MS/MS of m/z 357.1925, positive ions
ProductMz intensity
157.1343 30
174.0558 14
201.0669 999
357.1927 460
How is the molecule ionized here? [M+H]+. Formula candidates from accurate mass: C19H24N4O3 (+1.1 ppm), C11H29ClN8OS (-6.0 ppm), C14H22F2N8O (-9.1 ppm); 52 CHNOPSFCl formulas within 10 ppm. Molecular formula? C19H24N4O3. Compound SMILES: Cn1cc(Oc2ccccc2C(=O)N2CCN(C3CCOC3)CC2)cn1. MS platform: Bruker timsTOF Pro 2. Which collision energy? 20 eV. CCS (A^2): 180.2.
